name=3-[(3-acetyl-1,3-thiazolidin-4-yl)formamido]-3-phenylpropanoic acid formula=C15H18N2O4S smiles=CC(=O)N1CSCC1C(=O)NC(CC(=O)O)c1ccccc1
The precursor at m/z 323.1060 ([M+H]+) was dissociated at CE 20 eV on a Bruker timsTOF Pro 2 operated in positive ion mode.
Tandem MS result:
88.022 [46]
106.066 [3]
107.050 [11]
130.033 [88]
131.050 [11]
133.044 [5]
149.060 [5]
158.027 [100]
166.087 [4]
175.054 [2]
221.074 [3]
263.086 [6]
281.097 [10]
